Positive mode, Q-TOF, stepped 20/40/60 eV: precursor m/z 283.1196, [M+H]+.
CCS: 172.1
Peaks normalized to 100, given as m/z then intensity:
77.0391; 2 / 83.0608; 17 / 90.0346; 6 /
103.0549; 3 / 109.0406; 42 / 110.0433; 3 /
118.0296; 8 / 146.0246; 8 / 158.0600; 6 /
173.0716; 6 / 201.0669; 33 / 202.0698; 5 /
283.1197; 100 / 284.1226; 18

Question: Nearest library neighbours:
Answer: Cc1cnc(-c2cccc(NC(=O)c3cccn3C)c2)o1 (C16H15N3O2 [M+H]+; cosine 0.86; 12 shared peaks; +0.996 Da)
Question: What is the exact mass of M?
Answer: 282.1117
Question: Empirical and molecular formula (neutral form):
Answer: C15H14N4O2
Question: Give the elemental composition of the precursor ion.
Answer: C15H15N4O2+
Question: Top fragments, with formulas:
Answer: 201.0669 C11H9N2O2+, 109.0406 C5H5N2O+, 83.0608 C4H7N2+
Question: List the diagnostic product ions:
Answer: 77.0391 = phenyl
Question: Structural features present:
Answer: amide, benzene ring, pyrazole
Question: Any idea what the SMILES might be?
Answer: Cc1cnc(-c2cccc(NC(=O)c3ccnn3C)c2)o1
Question: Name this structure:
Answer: 1-methyl-N-[3-(5-methyl-1,3-oxazol-2-yl)phenyl]-1H-pyrazole-5-carboxamide
